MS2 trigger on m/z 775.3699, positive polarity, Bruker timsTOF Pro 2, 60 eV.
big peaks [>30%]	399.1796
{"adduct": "[2M+Na]+", "formula": "C22H24N4O2", "smiles": "N#Cc1ccc(OC2CCN(C(=O)NCC3(Cc4ccccc4)CC3)C2)nc1"}
